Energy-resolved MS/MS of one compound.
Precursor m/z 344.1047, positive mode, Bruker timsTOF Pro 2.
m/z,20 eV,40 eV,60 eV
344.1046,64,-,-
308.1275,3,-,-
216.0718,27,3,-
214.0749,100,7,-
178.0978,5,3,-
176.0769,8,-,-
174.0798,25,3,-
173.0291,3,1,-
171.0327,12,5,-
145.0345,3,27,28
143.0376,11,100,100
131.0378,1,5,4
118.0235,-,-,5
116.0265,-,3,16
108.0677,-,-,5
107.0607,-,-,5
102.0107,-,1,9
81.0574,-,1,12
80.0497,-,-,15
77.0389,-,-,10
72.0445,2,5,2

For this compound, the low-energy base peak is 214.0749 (C9H13ClN3O+) and the high-energy base peak is 143.0376 (C6H8ClN2+).
adduct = [M+H]+
fragments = 214.0749 C9H13ClN3O+, 174.0798 C7H13ClN3+, 171.0327 C7H8ClN2O+, 143.0376 C6H8ClN2+, 80.0497 C5H6N+
formula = C14H19Cl2N5O
smiles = Cc1nn(CCNC(=O)Cn2nc(C)c(Cl)c2C)c(C)c1Cl
